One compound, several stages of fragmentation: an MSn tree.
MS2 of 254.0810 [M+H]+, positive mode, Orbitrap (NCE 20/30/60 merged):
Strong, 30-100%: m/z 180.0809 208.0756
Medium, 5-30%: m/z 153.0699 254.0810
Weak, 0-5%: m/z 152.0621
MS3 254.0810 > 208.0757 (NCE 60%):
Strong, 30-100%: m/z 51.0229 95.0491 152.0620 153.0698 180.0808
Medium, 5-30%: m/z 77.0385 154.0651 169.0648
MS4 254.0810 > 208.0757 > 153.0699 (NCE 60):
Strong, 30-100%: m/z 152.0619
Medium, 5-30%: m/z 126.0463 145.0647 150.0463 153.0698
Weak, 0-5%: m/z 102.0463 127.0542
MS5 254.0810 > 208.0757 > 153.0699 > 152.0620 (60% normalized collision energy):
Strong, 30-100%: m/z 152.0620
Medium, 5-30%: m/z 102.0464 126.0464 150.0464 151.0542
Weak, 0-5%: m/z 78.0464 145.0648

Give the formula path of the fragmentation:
C15H12NO3+ -(CH2O2)-> C14H10NO+ -(C2HNO)-> C12H9+ -(H)-> C12H8+
FORMULA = C15H11NO3
SMILES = O=C(O)Cc1cccc2oc(-c3ccccc3)nc12
